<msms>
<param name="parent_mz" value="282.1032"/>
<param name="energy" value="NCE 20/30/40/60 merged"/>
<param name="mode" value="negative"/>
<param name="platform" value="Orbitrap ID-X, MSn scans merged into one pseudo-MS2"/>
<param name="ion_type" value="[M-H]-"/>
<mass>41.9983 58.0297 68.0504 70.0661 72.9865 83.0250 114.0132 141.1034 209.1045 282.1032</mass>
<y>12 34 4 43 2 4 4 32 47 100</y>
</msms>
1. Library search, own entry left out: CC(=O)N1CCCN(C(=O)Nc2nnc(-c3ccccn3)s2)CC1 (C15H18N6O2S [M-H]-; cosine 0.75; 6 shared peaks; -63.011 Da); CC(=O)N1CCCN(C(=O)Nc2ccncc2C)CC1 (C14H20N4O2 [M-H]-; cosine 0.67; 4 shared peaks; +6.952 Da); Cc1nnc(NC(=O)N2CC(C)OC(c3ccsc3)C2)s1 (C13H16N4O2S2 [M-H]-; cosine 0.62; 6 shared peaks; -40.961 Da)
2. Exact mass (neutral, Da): 283.1103
3. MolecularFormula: C11H17N5O2S
4. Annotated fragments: 141.1034 C7H13N2O-, 114.0132 C3H4N3S-, 83.0250 C3H3N2O-, 70.0661 C4H8N-, 68.0504 C4H6N-, 58.0297 C2H4NO-, 41.9983 CNO-
5. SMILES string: CC(=O)N1CCCN(C(=O)Nc2nnc(C)s2)CC1
